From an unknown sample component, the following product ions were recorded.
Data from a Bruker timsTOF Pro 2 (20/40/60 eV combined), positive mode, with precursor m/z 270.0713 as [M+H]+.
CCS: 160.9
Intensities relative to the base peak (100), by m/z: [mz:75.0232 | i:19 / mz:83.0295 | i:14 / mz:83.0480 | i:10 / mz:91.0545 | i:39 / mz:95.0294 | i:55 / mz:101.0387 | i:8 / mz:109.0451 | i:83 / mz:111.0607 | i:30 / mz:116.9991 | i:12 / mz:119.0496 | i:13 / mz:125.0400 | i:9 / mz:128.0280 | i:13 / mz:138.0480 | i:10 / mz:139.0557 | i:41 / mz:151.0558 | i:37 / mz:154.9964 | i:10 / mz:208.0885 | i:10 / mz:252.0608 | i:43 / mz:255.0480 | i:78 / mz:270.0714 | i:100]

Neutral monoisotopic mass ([M+H]+): 270.0713 - 1.0073 = 269.0640 Da
10 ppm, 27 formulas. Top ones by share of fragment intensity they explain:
C5H11F4N3O5 +2.0 ppm, 73%
C11H12FN3O2S +2.2 ppm, 100%
C6H7F4N7O -3.0 ppm, 69%
C9H14F2NO4P +4.4 ppm, 80%
Highest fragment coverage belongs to C11H12FN3O2S, which deviates by +2.2 ppm and has RDBE 7.
With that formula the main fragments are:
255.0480 C10H10FN3O2S+, loss of a methyl radical (CH3)
252.0608 C11H11FN3OS+, loss of water (H2O)
139.0557 C8H8FO+, loss of C3H5N3OS
111.0607 C7H8F+, loss of C4H5N3O2S
109.0451 C7H6F+, loss of C4H7N3O2S; fluorobenzyl
95.0294 C6H4F+, loss of C5H9N3O2S
91.0545 C7H7+, loss of C4H6FN3O2S
Fragment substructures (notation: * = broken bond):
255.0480 *S(=O)c1nncn1CCOc1ccc(F)cc1
139.0557 *CCOc1ccc(F)cc1
95.0294 *c1ccc(F)cc1
The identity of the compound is CS(=O)c1nncn1CCOc1ccc(F)cc1, formula C11H12FN3O2S.
